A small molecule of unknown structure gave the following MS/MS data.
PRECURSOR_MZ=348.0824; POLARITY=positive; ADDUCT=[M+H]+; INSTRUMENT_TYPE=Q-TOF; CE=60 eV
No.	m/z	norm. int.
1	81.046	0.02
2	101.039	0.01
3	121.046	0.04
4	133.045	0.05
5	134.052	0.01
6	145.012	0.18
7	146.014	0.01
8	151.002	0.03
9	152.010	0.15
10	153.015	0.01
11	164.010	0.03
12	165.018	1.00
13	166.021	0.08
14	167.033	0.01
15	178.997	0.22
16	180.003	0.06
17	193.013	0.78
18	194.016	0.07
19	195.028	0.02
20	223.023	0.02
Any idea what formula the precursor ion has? C16H15FN3O3S+
The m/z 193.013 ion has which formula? C10H6FOS+
Going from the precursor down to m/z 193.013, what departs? C6H9N3O2
Identify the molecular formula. C16H14FN3O3S
Predicted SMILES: COC(=O)c1sc2cccc(F)c2c1CNC(=O)Cn1cccn1
Identify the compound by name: methyl 4-fluoro-3-{[2-(1H-pyrazol-1-yl)acetamido]methyl}-1-benzothiophene-2-carboxylate
